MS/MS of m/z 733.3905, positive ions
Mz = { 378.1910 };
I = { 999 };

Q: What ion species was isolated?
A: [2M+Na]+
Q: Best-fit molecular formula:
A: C19H25N5O2
Q: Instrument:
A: Bruker timsTOF Pro 2
Q: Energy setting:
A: 40 eV
Q: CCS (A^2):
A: 270.7
